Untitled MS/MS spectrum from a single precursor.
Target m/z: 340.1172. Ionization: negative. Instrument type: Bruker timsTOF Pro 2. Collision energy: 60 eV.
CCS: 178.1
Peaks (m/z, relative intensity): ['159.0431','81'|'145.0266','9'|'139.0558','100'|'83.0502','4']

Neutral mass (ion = [M-H]-): 340.1172 + 1.0073 = 341.1245 Da.
Mass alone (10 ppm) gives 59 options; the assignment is C17H18F3NO3, error +1.8 ppm, RDBE 8.
Which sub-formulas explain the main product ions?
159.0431 C8H6F3-, loss of C9H11NO3
145.0266 C7H4F3-, loss of C10H13NO3
139.0558 C11H7-, loss of C6H10F3NO3
83.0502 C5H7O-, loss of C12H10F3NO2
Substructure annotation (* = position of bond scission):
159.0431 *C(*)c1cccc(C(F)(F)F)c1
145.0266 *c1cccc(C(F)(F)F)c1
The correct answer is 1-{3-[3-(trifluoromethyl)phenyl]piperidine-1-carbonyl}cyclopropane-1-carboxylic acid, C17H18F3NO3, SMILES OC(=O)C1(C(=O)N2CCCC(c3cccc(C(F)(F)F)c3)C2)CC1.
